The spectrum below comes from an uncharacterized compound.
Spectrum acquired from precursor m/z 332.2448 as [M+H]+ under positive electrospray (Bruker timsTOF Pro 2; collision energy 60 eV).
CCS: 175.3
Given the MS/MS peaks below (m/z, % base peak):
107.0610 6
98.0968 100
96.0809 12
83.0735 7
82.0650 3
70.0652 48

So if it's [M+H]+, the molecule itself is 332.2448 - 1.0073 = 331.2375 Da.
Candidates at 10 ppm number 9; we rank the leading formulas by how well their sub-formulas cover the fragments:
C18H29N5O +0.9 ppm, 100%
C15H30FN5O2 -2.5 ppm, 100%
C18H37NS2 +2.4 ppm, 97%
C16H34N3O2P -4.0 ppm, 97%
C17H33NO5 +5.0 ppm, 97%
Tied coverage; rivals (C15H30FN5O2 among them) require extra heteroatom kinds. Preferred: C18H29N5O, +0.9 ppm, RDBE 7.
Main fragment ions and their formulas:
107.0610 C6H7N2+, loss of C12H23N3O
98.0968 C6H12N+, loss of C12H18N4O
96.0809 C6H10N+, loss of C12H20N4O
83.0735 C5H9N+, loss of C13H21N4O
82.0650 C5H8N+, loss of C13H22N4O
70.0652 C4H8N+, loss of C14H22N4O
Q: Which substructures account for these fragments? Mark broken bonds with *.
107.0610 *c1cc(C)nc(C)n1
98.0968 *C1CCN(C)CC1
96.0809 *C1CCN(C)CC1
83.0735 *C1CCN(*)CC1
We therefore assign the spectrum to Cc1cc(C(=O)N2CCN(C3CCN(C)CC3)C(C)C2)nc(C)n1, a compound of formula C18H29N5O.
